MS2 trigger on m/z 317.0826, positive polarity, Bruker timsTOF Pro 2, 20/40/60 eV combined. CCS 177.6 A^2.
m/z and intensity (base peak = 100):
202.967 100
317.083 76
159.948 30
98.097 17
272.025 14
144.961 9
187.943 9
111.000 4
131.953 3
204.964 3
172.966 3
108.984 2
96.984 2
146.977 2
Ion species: [M+H]+. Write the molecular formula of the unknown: C14H18Cl2N2O2. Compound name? 4,5-dichloro-N-[3-(dimethylamino)cyclobutyl]-2-methoxybenzamide. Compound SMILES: COc1cc(Cl)c(Cl)cc1C(=O)NC1CC(N(C)C)C1.
